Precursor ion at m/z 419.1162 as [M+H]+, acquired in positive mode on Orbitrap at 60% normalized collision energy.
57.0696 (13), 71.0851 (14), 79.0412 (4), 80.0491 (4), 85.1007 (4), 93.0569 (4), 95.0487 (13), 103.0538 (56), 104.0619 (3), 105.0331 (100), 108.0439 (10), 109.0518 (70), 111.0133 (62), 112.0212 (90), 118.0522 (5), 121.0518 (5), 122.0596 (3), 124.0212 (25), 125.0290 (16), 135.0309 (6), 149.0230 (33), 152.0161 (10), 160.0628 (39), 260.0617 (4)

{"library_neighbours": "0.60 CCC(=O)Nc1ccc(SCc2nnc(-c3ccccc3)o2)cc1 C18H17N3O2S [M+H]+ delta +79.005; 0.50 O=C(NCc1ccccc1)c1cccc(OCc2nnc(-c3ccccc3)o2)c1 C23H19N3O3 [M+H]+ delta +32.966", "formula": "C22H18N4O3S", "precursor_ion": "C22H19N4O3S+", "smiles": "c1cc(SCC(=O)Nc2ccc(OCc3nnc(-c4ccccc4)o3)cc2)ccn1", "name": "N-{4-[(5-PHENYL-1,3,4-OXADIAZOL-2-YL)METHOXY]PHENYL}-2-(PYRIDIN-4-YLSULFANYL)ACETAMIDE"}
